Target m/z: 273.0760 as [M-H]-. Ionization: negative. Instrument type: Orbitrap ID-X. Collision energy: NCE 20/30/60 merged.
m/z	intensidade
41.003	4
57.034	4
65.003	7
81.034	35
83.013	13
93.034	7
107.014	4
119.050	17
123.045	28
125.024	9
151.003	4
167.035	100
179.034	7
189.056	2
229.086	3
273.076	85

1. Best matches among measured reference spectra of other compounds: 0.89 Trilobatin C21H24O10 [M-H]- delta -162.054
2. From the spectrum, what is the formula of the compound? C15H14O5
3. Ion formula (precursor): C15H13O5-
4. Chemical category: Chalcones and dihydrochalcones
5. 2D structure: c1(CCC(=O)c2c(O)cc(O)cc2O)ccc(O)cc1
6. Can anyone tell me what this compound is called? phloretin
7. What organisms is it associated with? Vicia faba, Malus pumila, Malus domestica, Punica granatum, among others
